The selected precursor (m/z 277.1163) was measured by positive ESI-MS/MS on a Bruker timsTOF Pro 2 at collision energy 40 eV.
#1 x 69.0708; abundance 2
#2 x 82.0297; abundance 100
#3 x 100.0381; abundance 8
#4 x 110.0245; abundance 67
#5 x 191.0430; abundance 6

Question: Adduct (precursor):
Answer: [M+H]+
Question: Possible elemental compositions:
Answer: C12H15F3N2O2 (+1.7 ppm), C15H14F2N2O (+5.8 ppm), C9H16N4O6 (+7.4 ppm), C12H21ClN2OS (+9.8 ppm); 22 CHNOPSFCl formulas within 10 ppm
Question: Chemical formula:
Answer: C12H15F3N2O2
Question: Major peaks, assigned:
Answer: 191.0430 C7H6F3N2O+; 110.0245 C5H4NO2+; 100.0381 C2H5F3N+
Question: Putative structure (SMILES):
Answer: CC(C1CC1)N(CC(F)(F)F)C(=O)Cc1ccon1
